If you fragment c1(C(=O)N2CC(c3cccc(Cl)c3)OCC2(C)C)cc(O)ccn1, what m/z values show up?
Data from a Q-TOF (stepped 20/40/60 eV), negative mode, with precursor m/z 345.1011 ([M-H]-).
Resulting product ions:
strong (>30%): 94.030 [C5H4NO-] 191.083 [C10H11N2O2-] 345.102 [C18H18ClN2O3-]
medium (5-30%): 138.019 153.011 [C8H6ClO-]
weak (<5%): 119.025 [C6H3N2O-] 273.044 [C14H10ClN2O2-]
Ion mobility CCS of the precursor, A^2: 186.4
